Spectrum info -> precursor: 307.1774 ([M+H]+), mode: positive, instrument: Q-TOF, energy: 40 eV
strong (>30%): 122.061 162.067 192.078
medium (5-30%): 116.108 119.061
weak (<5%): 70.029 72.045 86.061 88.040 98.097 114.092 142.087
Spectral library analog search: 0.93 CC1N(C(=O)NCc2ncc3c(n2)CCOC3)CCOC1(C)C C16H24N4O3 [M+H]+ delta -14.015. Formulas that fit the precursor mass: C13H27N2O4P (-2.4 ppm), C15H22N4O3 (+3.0 ppm), C13H19FN8 (-5.1 ppm), C15H22F4N2 (-5.8 ppm), C14H26O7 (+7.4 ppm); 16 CHNOPSFCl formulas within 10 ppm. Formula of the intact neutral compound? C15H22N4O3. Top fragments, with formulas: 192.078 C9H10N3O2+, 162.067 C8H8N3O+, 122.061 C7H8NO+. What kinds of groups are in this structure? urea, morpholine, pyrimidine. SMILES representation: CC1OCCN(C(=O)NCc2ncc3c(n2)CCOC3)C1C.
